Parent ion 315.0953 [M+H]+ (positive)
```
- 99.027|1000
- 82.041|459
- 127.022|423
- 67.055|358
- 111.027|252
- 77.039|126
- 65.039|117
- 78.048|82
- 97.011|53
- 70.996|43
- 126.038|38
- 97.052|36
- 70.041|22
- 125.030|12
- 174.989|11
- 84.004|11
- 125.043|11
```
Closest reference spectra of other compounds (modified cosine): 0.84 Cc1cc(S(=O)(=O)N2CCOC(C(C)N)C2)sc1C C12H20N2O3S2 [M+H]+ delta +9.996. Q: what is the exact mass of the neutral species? 314.0871. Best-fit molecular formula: C12H18N4O2S2. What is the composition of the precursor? C12H19N4O2S2+. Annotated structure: c1(S(=O)(=O)NCc2ncnn2C(C)C)cc(C)c(C)s1. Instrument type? Bruker timsTOF Pro 2. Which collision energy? 60 eV. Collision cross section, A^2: 174.3.
